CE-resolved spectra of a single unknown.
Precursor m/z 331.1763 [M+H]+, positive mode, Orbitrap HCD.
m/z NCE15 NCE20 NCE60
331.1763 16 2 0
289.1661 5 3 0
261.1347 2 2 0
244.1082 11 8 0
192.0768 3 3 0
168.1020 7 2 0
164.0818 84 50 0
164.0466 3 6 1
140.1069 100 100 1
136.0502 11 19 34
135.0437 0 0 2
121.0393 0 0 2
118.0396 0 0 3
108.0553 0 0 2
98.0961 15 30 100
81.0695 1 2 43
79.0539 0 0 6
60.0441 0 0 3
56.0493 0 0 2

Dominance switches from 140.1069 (C8H14NO+) to 98.0961 (C6H12N+) across the collision energy range.
formula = C17H22N4O3
smiles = CCOc1ncccc1-c1noc(C(NC(C)=O)C2CCCC2)n1
